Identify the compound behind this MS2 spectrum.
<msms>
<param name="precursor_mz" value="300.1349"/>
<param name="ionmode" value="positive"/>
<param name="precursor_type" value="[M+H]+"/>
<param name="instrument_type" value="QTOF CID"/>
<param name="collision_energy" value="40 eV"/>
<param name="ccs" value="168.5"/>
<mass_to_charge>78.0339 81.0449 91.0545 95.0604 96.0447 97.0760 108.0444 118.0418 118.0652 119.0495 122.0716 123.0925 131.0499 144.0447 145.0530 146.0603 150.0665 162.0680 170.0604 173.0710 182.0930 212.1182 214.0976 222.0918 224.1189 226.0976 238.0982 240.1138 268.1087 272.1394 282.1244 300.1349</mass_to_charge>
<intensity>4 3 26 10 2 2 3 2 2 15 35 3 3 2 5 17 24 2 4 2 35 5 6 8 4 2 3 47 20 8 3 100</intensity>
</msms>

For [M+H]+ the neutral molecule weighs 300.1349 - 1.0073 = 299.1276.
Only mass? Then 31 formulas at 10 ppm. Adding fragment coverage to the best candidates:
C16H17N3O3 +2.1 ppm, 96%
C11H18ClN7O +5.0 ppm, 80%
C10H18N7O2P +5.6 ppm, 86%
C9H14FN9O2 +7.3 ppm, 84%
C11H15F2N7O -10.0 ppm, 73%
C16H17N3O3 (+2.1 ppm, RDBE 10) gives the best fit to the product ions.
Diagnostic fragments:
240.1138 C14H14N3O+, loss of C2H4O2
182.0930 C8H12N3O2+, loss of C8H6O
150.0665 C7H8N3O+, loss of C9H10O2
122.0716 C6H8N3+, loss of C10H10O3
91.0545 C7H7+, loss of C9H11N3O3; benzyl/tropylium
Q: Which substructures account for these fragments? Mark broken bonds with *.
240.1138 *C1CCc2nnc(C3Cc4ccccc4O3)n2C1
182.0930 *c1nnc2n1CC(C(=O)OC)CC2
150.0665 *C(=O)C1CCc2nnc(*)n2C1
122.0716 *c1nnc2n1CC(*)CC2
Spectrum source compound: COC(=O)C1CCc2nnc(C3Cc4ccccc4O3)n2C1, C16H17N3O3.
